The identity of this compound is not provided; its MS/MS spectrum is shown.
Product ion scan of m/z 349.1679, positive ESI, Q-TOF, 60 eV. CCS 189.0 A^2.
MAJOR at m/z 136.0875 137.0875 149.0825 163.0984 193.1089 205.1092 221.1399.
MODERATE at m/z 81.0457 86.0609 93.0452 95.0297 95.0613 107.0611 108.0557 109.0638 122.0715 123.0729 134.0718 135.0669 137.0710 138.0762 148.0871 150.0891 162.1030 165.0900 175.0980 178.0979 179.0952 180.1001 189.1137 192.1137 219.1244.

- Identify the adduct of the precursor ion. [M+H]+
- Which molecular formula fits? C17H21FN4O3
- What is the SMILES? C1CN(c2cc(NCC(O)COc3ccc(F)cc3)ncn2)CCO1
